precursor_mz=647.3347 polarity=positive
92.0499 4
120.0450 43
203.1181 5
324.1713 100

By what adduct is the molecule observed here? [2M+H]+. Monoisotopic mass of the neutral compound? 323.1634. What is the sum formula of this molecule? C19H21N3O2. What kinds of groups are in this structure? amide, lactam, benzene ring, pyridine. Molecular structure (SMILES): CCN(C(=O)c1ccc(C)nc1)C1CCN(c2ccccc2)C1=O. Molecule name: N-ethyl-6-methyl-N-(2-oxo-1-phenylpyrrolidin-3-yl)pyridine-3-carboxamide. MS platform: Bruker timsTOF Pro 2. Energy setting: 20/40/60 eV combined. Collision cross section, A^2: 242.0.
